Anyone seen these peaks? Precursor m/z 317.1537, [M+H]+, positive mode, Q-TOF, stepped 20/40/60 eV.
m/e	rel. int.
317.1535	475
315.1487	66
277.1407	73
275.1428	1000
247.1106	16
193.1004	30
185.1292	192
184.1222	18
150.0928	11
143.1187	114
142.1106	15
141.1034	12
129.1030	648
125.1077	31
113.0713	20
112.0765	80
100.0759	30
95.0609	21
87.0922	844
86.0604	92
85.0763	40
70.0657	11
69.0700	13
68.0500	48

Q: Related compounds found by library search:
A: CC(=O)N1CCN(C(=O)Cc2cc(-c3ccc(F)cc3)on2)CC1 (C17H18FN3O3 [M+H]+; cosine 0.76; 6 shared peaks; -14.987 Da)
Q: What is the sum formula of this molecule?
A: C14H24N2O4S
Q: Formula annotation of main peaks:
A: 275.1428 C12H23N2O3S+; 185.1292 C9H17N2O2+; 143.1187 C7H15N2O+; 129.1030 C6H13N2O+; 112.0765 C6H10NO+; 87.0922 C4H11N2+; 86.0604 C4H8NO+; 68.0500 C4H6N+
Q: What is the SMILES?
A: CC(=O)N1CCN(C(=O)C(C)S(=O)(=O)C2CCCC2)CC1
